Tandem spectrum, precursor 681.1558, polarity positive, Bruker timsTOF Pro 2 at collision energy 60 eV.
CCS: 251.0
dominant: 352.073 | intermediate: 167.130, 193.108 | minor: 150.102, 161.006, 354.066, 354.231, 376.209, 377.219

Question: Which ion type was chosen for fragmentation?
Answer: [2M+Na]+
Question: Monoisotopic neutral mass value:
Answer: 329.0834
Question: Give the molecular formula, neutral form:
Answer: C16H15N3O3S
Question: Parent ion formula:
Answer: C32H30N6NaO6S2+
Question: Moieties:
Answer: amide, benzene ring, morpholine, thiophene
Question: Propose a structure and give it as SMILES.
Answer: Cc1nnc(C2COCCN2C(=O)c2csc3ccccc23)o1
Question: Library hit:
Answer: 4-(1-benzothiophene-3-carbonyl)-3-(5-methyl-1,3,4-oxadiazol-2-yl)morpholine
